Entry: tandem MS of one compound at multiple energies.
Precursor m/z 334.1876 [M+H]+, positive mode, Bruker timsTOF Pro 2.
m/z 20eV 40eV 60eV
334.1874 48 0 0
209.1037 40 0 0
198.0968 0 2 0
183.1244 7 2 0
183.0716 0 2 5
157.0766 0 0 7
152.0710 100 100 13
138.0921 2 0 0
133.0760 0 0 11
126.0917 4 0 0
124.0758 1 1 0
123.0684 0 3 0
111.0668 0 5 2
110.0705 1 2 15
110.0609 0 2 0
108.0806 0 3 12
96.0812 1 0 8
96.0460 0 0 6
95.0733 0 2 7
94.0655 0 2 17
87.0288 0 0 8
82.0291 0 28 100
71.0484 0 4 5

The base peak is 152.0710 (C8H10NO2+) when the collision energy is low and 82.0291 (C4H4NO+) when it is high.
Q: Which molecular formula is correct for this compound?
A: C16H23N5O3
Q: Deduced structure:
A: C1(c2cn(C)nn2)CN(C(=O)c2c(C)noc2C(C)C)CC1OC
